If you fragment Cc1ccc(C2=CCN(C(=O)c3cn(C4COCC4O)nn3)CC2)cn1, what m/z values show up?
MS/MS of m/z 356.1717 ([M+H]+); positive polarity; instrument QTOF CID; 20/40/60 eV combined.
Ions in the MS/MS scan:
356.173,999 C18H22N5O3+
146.097,598 C10H12N+
173.108,470 C11H13N2+
158.095,208
242.129,74
131.073,73 C9H9N+
175.124,69 C11H15N2+
144.081,65 C10H10N+
156.077,58 C6H10N3O2+
171.093,58 C11H11N2+
328.166,58
132.080,53 C9H10N+
201.103,43 C12H13N2O+
130.066,43 C9H8N+
241.122,42
157.085,35
160.112,32 C11H14N+
172.101,32 C11H12N2+
94.065,25 C6H8N+
211.083,22 C8H11N4O3+
Collision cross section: 200.4
